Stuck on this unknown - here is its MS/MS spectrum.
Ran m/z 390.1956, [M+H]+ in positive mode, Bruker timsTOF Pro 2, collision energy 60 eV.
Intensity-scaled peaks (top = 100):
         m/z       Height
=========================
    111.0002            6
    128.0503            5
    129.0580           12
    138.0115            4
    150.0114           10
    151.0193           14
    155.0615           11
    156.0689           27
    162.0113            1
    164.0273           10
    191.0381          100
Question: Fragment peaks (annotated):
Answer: 191.0381 C10H8ClN2+; 156.0689 C10H8N2+; 111.0002 C6H4Cl+
Question: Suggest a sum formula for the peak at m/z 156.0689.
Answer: C10H8N2+
Question: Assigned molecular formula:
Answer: C21H28ClN3O2
Question: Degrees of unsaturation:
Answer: 9
Question: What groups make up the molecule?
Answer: tertiary amine, benzene ring, piperidine, pyrazole, aryl chloride
Question: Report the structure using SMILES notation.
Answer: Clc1ccc(-n2ccc(CN3CCC(OCC4CCCCO4)CC3)n2)cc1
Question: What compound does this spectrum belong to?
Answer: 1-{[1-(4-chlorophenyl)-1H-pyrazol-3-yl]methyl}-4-[(oxan-2-yl)methoxy]piperidine
